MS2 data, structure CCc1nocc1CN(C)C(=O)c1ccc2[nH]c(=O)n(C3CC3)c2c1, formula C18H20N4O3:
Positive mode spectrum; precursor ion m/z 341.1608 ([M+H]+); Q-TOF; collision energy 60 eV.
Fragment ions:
82.0299(39) <C4H4NO+>
119.0615(70) <C7H7N2+>
130.0535(59) <C8H6N2+>
130.0662(49)
131.0681(36)
134.0479(72) <C7H6N2O+>
145.0770(44) <C9H9N2+>
147.0560(24) <C8H7N2O+>
158.0482(30) <C9H6N2O+>
160.0270(22) <C8H4N2O2+>
173.0718(100) <C10H9N2O+>
201.0670(61) <C11H9N2O2+>
